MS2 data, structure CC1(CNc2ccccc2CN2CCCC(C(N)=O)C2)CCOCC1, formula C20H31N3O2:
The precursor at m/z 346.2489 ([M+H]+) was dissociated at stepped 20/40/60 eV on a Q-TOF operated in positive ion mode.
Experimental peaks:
#peak_mz;Relative
81.071;7
91.055;3
93.071;3
111.081;36
129.103;3
218.155;100
346.249;5
CCS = 181.9
